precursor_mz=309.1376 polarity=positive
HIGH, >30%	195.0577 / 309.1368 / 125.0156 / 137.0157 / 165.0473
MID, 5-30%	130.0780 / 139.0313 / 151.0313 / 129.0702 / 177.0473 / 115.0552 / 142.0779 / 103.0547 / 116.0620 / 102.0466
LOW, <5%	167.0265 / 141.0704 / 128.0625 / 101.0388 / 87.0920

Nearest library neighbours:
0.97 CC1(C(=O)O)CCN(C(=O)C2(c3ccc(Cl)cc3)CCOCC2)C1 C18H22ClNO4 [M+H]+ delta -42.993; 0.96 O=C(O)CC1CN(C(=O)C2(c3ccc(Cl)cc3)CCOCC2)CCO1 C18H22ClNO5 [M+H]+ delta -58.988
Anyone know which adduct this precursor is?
[M+H]+
Which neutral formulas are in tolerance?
C12H22FN2O4P (+0.7 ppm), C16H21ClN2O2 (+3.8 ppm), C13H22ClF5 (-8.7 ppm), C8H18FN8O2P (+9.4 ppm); 35 CHNOPSFCl formulas within 10 ppm
Give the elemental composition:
C16H21ClN2O2
Formula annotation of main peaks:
195.0577 C11H12ClO+; 165.0473 C10H10Cl+; 151.0313 C9H8Cl+; 139.0313 C8H8Cl+; 137.0157 C8H6Cl+; 130.0780 C10H10+; 129.0702 C10H9+; 125.0156 C7H6Cl+
Product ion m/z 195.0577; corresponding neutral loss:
C5H10N2O
Marker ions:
125.0156 = chlorobenzyl
Contained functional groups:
amide, primary amine, benzene ring, pyrrolidine, aryl chloride
Give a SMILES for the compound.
Clc1ccc(C2(C(=O)N3CCC(N)C3)CCOCC2)cc1
Instrument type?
Bruker timsTOF Pro 2
Collision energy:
20/40/60 eV combined
